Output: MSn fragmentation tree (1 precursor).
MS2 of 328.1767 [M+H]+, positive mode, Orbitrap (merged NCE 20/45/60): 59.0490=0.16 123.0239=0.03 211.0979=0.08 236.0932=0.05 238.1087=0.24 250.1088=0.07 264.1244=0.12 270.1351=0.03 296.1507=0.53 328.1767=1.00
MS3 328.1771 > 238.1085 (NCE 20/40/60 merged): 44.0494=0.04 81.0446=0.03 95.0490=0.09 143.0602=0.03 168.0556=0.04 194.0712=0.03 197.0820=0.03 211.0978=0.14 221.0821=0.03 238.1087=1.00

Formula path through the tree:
C17H22N5O2+ -(C4H10O2)-> C13H12N5+
1. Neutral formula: C17H21N5O2
2. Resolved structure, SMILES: n1(-c2ccccc2)ncc2c(N(CCOC)CCOC)ncnc21
3. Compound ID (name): N,N-bis(2-methoxyethyl)-1-phenyl-1H-pyrazolo[3,4-d]pyrimidin-4-amine
